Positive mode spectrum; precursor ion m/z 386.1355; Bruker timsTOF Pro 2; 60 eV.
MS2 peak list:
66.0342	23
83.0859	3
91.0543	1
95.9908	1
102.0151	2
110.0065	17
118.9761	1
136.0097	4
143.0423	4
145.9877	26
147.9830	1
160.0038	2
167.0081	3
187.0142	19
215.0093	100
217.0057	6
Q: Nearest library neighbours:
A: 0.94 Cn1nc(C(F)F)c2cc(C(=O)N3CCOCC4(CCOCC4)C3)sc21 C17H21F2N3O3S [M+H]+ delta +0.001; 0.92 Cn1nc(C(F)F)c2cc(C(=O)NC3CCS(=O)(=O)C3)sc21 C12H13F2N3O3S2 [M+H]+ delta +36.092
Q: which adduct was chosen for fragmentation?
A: [M+H]+
Q: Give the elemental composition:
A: C17H21F2N3O3S
Q: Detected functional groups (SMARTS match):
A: carboxylic acid, amide, thiophene, pyrazole
Q: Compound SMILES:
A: Cn1nc(C(F)F)c2cc(C(=O)NC(CC3CCCCC3)C(=O)O)sc21
